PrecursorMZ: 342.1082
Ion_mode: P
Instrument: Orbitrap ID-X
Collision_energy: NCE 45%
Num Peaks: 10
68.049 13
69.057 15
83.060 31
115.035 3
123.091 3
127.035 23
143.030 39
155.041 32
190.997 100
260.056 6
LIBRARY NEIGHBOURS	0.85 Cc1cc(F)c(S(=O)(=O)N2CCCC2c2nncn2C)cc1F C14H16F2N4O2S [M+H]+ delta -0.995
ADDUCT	[M+H]+
FORMULA	C15H17F2N3O2S
FRAGMENTS	260.056 C11H12F2NO2S+, 190.997 C7H5F2O2S+, 127.035 C7H5F2+, 83.060 C4H7N2+, 69.057 C4H7N+, 68.049 C4H6N+
RDBE	8
SMILES	Cc1cnn(C2CCN(S(=O)(=O)c3cc(F)c(C)cc3F)C2)c1
